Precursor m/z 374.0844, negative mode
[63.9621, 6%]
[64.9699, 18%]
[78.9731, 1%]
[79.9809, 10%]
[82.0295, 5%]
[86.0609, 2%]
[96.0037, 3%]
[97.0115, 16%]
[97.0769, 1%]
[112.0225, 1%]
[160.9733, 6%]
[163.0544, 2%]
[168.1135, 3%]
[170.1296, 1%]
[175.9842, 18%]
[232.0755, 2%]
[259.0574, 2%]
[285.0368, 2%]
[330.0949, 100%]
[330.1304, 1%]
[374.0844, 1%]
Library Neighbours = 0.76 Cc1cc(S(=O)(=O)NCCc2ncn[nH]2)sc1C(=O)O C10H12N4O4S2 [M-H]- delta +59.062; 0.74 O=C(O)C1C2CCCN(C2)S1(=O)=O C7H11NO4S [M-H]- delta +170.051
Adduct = [M-H]-
Formula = C14H21N3O5S2
Smiles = CCNC(=O)CN1CCN(S(=O)(=O)c2cc(C(=O)O)sc2C)CC1
Instrument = Orbitrap ID-X
Collision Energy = merged NCE 15/20/60
